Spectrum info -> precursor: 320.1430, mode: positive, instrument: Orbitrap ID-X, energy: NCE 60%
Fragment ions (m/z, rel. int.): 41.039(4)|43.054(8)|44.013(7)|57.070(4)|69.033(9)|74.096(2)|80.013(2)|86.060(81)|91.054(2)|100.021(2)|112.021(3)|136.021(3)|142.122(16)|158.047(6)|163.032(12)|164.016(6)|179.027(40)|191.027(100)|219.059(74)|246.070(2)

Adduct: [M+H]+
Formula: C16H21N3O2S
Smiles: CCC(C)NC(=O)CCCn1nc(-c2cccs2)ccc1=O
